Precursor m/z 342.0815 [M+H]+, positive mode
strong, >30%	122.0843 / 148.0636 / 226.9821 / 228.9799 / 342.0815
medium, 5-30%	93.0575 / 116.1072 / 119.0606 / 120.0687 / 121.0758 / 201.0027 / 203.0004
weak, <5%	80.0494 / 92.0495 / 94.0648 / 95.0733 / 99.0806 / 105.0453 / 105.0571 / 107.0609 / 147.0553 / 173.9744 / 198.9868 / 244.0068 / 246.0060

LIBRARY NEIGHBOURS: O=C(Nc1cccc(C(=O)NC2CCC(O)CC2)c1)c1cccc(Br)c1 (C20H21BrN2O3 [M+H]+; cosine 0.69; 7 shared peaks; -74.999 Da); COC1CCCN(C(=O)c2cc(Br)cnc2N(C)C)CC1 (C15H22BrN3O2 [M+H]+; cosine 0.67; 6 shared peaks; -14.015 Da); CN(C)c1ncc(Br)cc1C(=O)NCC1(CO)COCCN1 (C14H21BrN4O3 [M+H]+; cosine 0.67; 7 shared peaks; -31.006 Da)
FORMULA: C14H20BrN3O2
FRAGMENTS: 226.9821 C8H8BrN2O+; 148.0636 C8H8N2O+; 122.0843 C7H10N2+
SMILES: c1(C)c(NC(=O)NC2(C)CCCOC2)cnc(C)c1Br
INSTRUMENT: Bruker timsTOF Pro 2
COLLISION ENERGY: 20/40/60 eV combined
CCS: 172.4
